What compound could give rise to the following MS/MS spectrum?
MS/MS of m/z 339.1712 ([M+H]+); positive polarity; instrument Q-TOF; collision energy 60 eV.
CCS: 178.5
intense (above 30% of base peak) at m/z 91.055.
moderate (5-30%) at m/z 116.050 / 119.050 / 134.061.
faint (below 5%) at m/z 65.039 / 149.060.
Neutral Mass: 338.1630
Precursor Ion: C20H23N2O3+
Fragments: 149.060 C9H9O2+, 134.061 C8H8NO+, 119.050 C8H7O+, 116.050 C8H6N+, 91.055 C7H7+
Diagnostic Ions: 91.055 = benzyl/tropylium
Formula: C20H22N2O3
Rdbe: 11
Groups: amide, lactam, methoxy, benzene ring
Smiles: COCc1ccccc1C(=O)NC1CC(=O)N(Cc2ccccc2)C1
